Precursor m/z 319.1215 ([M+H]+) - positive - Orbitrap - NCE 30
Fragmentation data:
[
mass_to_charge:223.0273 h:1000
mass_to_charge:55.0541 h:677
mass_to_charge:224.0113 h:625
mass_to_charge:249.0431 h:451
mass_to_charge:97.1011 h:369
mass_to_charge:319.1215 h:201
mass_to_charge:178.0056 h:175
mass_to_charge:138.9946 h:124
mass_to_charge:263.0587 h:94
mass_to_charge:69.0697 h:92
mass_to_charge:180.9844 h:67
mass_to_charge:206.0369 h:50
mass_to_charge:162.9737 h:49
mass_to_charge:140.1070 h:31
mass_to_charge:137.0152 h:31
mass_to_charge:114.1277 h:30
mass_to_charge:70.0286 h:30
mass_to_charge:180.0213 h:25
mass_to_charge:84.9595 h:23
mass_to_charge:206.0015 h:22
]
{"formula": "C17H19ClN2O2", "groups": "amide, benzene ring, piperidine, aryl chloride", "smiles": "CC1CCCC(C)N1C(=O)c1cc(-c2ccccc2Cl)on1", "name": "1-{[5-(2-chlorophenyl)-3-isoxazolyl]carbonyl}-2,6-dimethylpiperidine"}
